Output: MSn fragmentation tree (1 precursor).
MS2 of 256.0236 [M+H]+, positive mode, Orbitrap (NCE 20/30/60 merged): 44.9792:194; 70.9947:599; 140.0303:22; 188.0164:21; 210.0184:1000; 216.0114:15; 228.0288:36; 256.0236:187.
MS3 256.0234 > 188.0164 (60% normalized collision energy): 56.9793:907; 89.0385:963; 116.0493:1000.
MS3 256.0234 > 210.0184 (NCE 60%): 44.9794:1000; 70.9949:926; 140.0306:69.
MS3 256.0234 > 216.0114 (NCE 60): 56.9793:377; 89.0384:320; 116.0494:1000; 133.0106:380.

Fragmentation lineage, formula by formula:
C11H8F2NO2S+ -(CH2F2O)-> C10H6NOS+
C11H8F2NO2S+ -(CH2O2)-> C10H6F2NS+
C11H8F2NO2S+ -(F2H2)-> C11H6NO2S+
Q: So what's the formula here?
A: C11H7F2NO2S
Q: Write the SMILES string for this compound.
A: O=C(O)Cc1csc(-c2ccc(F)c(F)c2)n1
Q: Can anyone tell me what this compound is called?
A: 2-[2-(3,4-difluorophenyl)-1,3-thiazol-4-yl]acetic acid
